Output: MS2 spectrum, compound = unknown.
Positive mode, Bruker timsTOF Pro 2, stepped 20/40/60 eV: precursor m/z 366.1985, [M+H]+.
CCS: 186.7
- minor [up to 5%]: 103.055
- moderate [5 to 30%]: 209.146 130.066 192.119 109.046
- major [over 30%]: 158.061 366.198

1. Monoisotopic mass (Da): 365.1903
2. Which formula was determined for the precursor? C22H25FN3O+
3. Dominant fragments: 209.146 C12H18FN2+, 192.119 C12H15FN+, 158.061 C10H8NO+, 109.046 C7H6F+
4. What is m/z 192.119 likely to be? C12H15FN+
5. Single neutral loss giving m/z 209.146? C10H7NO
6. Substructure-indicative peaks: 109.046 = fluorobenzyl
7. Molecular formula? C22H24FN3O
8. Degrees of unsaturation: 12
9. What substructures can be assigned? amide, tertiary amine, benzene ring, indole, piperidine, aryl fluoride
10. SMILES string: Cc1[nH]c2ccccc2c1C(=O)NC1CCN(Cc2ccccc2F)CC1
